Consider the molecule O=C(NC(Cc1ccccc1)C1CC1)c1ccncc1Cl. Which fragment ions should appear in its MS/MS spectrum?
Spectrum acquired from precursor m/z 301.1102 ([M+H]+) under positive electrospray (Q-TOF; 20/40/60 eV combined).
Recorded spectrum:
mz[301.1110]=1.00
mz[157.0169]=0.82
mz[114.0109]=0.70
mz[78.0342]=0.38
mz[91.0547]=0.33
mz[113.0031]=0.23
mz[145.1017]=0.20
mz[139.9902]=0.14
mz[117.0702]=0.08
mz[111.9953]=0.07
mz[129.0221]=0.07
mz[105.0702]=0.04
mz[115.0546]=0.04
mz[84.9843]=0.04
mz[130.0774]=0.03
mz[70.0655]=0.03
